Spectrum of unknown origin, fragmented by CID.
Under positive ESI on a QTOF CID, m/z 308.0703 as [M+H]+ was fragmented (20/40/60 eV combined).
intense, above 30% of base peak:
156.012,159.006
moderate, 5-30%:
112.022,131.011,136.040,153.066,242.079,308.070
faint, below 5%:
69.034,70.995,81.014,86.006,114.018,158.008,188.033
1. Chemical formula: C13H13N3O4S
2. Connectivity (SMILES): CC(NC(=O)c1cc(C2CC2)on1)c1ncc(C(=O)O)s1
